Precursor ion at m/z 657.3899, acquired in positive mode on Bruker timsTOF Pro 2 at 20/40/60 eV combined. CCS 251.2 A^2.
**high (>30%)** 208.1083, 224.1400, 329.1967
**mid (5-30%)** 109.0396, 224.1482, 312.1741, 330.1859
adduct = [2M+H]+
neutral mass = 328.1899
precursor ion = C36H49N8O4+
formula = C18H24N4O2
smiles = Cn1cc(C2(C)CN(C(=O)CC(N)c3ccccc3)CCO2)cn1
